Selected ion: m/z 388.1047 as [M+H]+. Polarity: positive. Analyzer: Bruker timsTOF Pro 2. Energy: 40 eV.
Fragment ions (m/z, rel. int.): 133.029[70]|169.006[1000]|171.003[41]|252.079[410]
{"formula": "C17H17ClF3N3O2", "smiles": "O=C(O)c1cccc(CN2CCC(n3ccc(C(F)(F)F)n3)CC2)c1Cl"}
